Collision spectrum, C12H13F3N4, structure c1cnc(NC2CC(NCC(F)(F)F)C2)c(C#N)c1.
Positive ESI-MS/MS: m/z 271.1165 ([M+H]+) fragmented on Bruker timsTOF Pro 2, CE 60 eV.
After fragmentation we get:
strong (>30%): 103.0296 [C6H3N2+] 83.0108 [C2H2F3+] 110.0216 [C3H3F3N+]
medium (5-30%): 76.0187 [C5H2N+] 156.0564 [C9H6N3+] 130.0515 [C8H6N2+] 78.0344 [C5H4N+] 120.0560 [C6H6N3+]
